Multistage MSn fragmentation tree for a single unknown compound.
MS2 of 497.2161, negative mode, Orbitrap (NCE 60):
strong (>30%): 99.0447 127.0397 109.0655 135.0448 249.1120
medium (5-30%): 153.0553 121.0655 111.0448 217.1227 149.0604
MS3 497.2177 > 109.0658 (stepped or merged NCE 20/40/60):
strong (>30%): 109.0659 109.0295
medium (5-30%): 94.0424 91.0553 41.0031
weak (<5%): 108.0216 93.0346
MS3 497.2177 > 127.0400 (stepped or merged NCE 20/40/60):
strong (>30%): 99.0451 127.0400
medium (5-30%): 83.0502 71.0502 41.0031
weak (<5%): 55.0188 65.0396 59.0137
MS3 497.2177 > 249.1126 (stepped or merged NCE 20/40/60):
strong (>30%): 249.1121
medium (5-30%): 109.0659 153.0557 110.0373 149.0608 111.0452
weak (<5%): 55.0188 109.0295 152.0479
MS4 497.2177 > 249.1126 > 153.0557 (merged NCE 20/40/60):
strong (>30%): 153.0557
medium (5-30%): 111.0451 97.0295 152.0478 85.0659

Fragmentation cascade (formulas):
C28H33O8- -(C21H24O7)-> C7H9O-
C28H33O8- -(C22H26O5)-> C6H7O3-
C28H33O8- -(C14H16O4)-> C14H17O4- -(C6H8O)-> C8H9O3-
Adduct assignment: [M-H]-
What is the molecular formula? C28H34O8
Class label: Organoheterocyclic compounds / Dihydrofurans
Give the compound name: Dihydrotrichotetronine
Structure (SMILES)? CC=CC=CC(O)=C1C(=O)C2(C)C(=O)C(C)(O)C1C(C1(C)OC(=O)C(C)=C1O)C2C(=O)CCC=CC
What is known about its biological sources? Trichoderma citrinoviride
